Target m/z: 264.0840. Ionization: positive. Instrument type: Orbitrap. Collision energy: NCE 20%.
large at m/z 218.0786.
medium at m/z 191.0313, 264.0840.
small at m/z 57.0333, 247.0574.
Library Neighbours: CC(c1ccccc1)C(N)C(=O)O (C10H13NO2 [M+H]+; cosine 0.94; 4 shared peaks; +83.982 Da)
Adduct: [M+H]+
Neutral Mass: 263.0769
Candidate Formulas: C17H13NS (-0.6 ppm), C11H12F3NO3 (-0.8 ppm), C7H11F2N7S (+1.0 ppm), C6H13ClF3N5O (+2.5 ppm); 11 CHNOPSFCl formulas within 5 ppm
Formula: C11H12F3NO3
Fragments: 218.0786 C10H11F3NO+, 57.0333 C3H5O+
Neutral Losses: CH2O2 (formic acid (or H2O + CO)) to 218.0786
Groups: carboxylic acid; primary amine; benzene ring; trifluoromethyl
Smiles: CC(N)(Cc1ccc(OC(F)(F)F)cc1)C(=O)O
